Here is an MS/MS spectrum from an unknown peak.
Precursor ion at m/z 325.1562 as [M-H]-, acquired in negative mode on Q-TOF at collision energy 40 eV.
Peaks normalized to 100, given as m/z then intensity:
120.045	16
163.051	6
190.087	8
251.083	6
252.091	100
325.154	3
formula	C19H22N2O3
smiles	CC(C)(CO)C(NC(=O)c1ccc(C(N)=O)cc1)c1ccccc1
